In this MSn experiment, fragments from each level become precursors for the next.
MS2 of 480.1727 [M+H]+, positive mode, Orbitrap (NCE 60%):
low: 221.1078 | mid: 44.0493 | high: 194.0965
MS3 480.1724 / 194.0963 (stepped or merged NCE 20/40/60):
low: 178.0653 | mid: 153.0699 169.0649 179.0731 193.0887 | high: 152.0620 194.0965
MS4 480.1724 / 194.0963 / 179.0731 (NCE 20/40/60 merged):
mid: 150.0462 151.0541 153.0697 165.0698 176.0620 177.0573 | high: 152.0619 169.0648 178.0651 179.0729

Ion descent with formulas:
C26H24F2N3O4+, minus C12H12F2N2O4 gives C14H12N+, minus CH3 gives C13H9N+
{"formula": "C26H23F2N3O4", "class": "Carboxylic acids and derivatives / Amino acids, peptides, and analogues", "smiles": "CC(NC(=O)C(O)c1cc(F)cc(F)c1)C(=O)NC1C(=O)N(C)c2ccccc2-c2ccccc21"}
